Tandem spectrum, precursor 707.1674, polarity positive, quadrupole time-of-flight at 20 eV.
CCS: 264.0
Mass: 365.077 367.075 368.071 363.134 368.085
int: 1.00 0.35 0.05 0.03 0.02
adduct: [2M+Na]+
formula: C17H15ClN4O2
precursor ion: C34H30Cl2N8NaO4+
